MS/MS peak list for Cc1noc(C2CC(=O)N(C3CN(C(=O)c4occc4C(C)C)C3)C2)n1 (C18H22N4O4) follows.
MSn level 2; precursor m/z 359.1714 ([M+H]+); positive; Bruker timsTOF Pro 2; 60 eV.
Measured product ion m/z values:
109.029 100 / 137.061 92 / 91.055 72 / 140.071 55 / 94.066 51 / 109.066 40 / 122.061 40 / 81.071 40
CCS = 189.0
